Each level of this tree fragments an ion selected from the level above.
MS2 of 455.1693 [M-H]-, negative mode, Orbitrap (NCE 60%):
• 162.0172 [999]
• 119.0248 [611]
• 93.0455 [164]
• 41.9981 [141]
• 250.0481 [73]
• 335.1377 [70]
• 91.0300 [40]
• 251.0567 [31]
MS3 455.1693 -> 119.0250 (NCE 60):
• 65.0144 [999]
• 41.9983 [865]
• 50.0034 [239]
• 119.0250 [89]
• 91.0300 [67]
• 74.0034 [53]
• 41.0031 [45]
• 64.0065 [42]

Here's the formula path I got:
C24H22F3N4O2- -(C18H19F3N2O)-> C6H3N2O-
formula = C24H23F3N4O2
class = Organoheterocyclic compounds > Piperidines > Benzylpiperidines
smiles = O=C(Nc1cccnc1)N1CCC(Cc2cccc(Oc3ccc(C(F)(F)F)cn3)c2)CC1
